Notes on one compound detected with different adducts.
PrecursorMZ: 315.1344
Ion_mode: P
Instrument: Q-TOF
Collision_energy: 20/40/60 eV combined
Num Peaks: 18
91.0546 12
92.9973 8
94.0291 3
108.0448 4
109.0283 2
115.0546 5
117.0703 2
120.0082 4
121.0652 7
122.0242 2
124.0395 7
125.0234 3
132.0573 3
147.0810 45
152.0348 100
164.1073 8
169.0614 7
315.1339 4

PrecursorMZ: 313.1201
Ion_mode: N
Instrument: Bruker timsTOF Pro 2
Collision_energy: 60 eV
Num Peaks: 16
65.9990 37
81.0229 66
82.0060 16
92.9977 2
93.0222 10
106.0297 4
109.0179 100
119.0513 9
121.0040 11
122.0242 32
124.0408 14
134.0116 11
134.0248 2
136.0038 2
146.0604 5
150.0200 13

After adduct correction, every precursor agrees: 314.1271 from 315.1344 as [M+H]+; 314.1274 from 313.1201 as [M-H]-.
Formula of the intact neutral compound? C17H18N2O4. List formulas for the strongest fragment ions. from the [M+H]+ precursor, 164.1073 C10H14NO+, 152.0348 C7H6NO3+, 147.0810 C10H11O+, 92.9973 C5HO2+, 91.0546 C7H7+. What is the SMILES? O=C(NC1CC1c1cccc(OC)c1)c1c[nH]c(=O)cc1OC. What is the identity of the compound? rac-4-methoxy-N-[(1R,2S)-2-(3-methoxyphenyl)cyclopropyl]-6-oxo-1,6-dihydropyridine-3-carboxamide.
